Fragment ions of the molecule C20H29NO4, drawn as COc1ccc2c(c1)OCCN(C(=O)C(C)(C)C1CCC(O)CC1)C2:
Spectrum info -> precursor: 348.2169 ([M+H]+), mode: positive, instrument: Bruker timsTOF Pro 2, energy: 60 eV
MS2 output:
81.070;100 C6H9+, 123.117;36 C9H15+, 67.054;30 C5H7+, 79.054;25 C6H7+, 113.084;22 C6H11NO+, 98.061;19 C5H8NO+, 137.060;13 C8H9O2+, 112.076;12 C6H10NO+, 95.086;10 C7H11+, 77.039;7 C6H5+, 105.070;5 C8H9+, 194.154;5 C12H20NO+, 65.038;4 C5H5+, 109.065;4 C7H9O+, 91.055;3 C7H7+, 98.097;3 C6H12N+, 135.082;3 C9H11O+, 84.081;3 C5H10N+
CCS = 183.1
